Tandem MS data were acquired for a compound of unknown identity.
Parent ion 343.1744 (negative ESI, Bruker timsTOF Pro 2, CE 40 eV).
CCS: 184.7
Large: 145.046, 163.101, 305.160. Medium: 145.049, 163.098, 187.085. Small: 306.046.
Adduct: [M-H]-
Formula: C16H23F3N4O
Groups: alcohol, pyrrolidine, pyrimidine, trifluoromethyl
Smiles: OC1(CNc2cc(N3CCCC3)ncn2)CCCC(C(F)(F)F)C1
